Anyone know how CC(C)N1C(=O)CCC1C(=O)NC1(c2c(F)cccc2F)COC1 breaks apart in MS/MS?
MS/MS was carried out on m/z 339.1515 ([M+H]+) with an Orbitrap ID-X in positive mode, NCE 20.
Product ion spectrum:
84.044 (6)[C4H6NO+] 126.091 (50)[C7H12NO+] 141.051 (3)[C8H7F2+] 168.062 (2)[C9H8F2N+] 169.046 (3)[C9H7F2O+] 171.113 (2)[C8H15N2O2+] 214.067 (100)[C10H10F2NO2+] 297.105 (7)[C14H15F2N2O3+] 339.151 (24)[C17H21F2N2O3+]
